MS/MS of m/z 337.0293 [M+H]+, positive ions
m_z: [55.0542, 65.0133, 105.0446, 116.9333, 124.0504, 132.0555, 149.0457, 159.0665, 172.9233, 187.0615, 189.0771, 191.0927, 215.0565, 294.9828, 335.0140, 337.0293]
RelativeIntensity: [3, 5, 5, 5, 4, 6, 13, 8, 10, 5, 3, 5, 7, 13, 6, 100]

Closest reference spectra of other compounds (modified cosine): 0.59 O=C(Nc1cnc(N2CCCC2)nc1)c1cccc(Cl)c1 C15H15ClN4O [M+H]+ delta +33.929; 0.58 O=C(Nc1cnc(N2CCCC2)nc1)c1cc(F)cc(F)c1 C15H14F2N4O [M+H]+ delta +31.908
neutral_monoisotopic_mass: 336.0222
From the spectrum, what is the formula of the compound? C13H13BrN4O2
Index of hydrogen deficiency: 9
List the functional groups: amide, pyrrolidine, furan, pyrimidine, aryl bromide
Deduced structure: O=C(Nc1cnc(N2CCCC2)nc1)c1ccc(Br)o1
Instrument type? Orbitrap ID-X, MSn scans merged into one pseudo-MS2
Collision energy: NCE 20/40/60 merged
